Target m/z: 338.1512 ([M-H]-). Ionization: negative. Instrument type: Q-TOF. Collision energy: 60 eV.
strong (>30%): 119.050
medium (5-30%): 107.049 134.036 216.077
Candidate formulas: C19H21N3O3 (+0.5 ppm), C11H22F5N3O3 (+1.0 ppm), C17H18FN7 (-6.8 ppm), C11H22FN5O6 (+9.0 ppm); 45 CHNOPSFCl formulas within 10 ppm. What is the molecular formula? C19H21N3O3. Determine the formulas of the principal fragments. 216.077 C11H10N3O2-; 134.036 C6H4N3O-; 119.050 C8H7O-; 107.049 C7H7O-. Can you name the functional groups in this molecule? amide, methoxy, benzene ring, pyridine. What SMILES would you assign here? COc1ccc(CCC(=O)Nc2ccc(NC(=O)C3CC3)nc2)cc1.
